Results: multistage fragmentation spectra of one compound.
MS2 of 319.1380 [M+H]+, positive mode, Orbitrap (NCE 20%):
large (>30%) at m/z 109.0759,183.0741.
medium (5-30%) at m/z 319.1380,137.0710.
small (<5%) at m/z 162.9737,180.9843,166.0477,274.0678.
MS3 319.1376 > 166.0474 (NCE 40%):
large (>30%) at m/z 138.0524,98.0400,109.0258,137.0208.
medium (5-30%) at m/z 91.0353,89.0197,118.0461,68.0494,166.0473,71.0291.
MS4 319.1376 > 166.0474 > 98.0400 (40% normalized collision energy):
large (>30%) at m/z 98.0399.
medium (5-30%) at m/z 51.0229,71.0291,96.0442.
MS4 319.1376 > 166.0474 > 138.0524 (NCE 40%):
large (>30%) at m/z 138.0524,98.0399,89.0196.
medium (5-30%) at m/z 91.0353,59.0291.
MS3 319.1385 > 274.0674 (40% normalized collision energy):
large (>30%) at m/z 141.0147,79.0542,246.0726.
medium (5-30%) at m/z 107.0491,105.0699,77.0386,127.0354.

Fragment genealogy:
C13H18F3N4O2+ -(C7H11N3O)-> C6H7F3NO+ -(CO)-> C5H7F3N+
Predicted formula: C13H17F3N4O2. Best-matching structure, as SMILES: CC(C(=O)N1CC(C(N)=O)C(C(F)(F)F)C1)c1cnn(C)c1.
